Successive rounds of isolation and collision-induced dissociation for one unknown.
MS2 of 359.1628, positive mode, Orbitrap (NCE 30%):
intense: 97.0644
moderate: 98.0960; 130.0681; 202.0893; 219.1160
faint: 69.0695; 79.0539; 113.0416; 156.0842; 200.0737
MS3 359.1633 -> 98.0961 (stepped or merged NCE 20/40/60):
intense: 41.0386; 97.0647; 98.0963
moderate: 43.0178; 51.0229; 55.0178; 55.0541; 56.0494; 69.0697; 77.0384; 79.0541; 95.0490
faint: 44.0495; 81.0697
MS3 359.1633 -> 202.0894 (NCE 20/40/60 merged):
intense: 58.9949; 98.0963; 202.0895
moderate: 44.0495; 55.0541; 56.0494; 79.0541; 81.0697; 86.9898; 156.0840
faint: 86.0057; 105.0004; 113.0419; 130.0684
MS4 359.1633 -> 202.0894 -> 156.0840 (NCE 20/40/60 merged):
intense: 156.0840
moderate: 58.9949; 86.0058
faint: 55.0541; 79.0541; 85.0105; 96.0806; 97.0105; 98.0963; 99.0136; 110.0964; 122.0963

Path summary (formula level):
C16H27N2O5S+ -(C10H15NO5S)-> C6H12N+
C16H27N2O5S+ -(C7H11NO3)-> C9H16NO2S+ -(CH2O2)-> C8H14NS+
{"adduct": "[M+H]+", "formula": "C16H26N2O5S", "class": "Amino acids, peptides, and analogues", "smiles": "CC1(C)CC1C(=O)NC(=CCCCCSCC(N)C(=O)O)C(=O)O", "name": "Cilastatin"}
